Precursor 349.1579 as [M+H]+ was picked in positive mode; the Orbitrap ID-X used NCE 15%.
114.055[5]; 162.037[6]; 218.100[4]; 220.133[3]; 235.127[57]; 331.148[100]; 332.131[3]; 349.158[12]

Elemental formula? C18H24N2O3S. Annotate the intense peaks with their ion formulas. 331.148 C18H23N2O2S+, 235.127 C13H19N2S+, 162.037 C9H8NS+. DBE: 8. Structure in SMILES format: OC(=O)CCCC(=O)Nc1sc2c(c1C#N)CCC(C(C)(C)C)C2.
